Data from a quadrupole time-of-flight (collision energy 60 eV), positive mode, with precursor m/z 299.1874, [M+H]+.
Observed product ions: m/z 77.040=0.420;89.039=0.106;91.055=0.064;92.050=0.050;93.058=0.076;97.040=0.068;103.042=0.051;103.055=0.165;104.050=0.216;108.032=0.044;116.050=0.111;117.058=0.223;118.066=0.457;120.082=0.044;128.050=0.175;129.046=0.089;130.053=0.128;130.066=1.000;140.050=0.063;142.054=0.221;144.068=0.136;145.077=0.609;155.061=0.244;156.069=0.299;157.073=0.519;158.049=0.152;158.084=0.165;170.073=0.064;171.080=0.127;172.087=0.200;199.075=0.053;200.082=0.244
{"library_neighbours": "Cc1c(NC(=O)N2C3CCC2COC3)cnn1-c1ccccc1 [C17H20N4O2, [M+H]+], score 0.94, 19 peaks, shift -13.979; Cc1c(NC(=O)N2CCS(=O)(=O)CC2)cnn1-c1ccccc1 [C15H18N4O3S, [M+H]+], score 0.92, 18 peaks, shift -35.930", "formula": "C17H22N4O", "diagnostic_ions": "77.040 = phenyl", "smiles": "Cc1c(NC(=O)NCC2(C)CCC2)cnn1-c1ccccc1"}
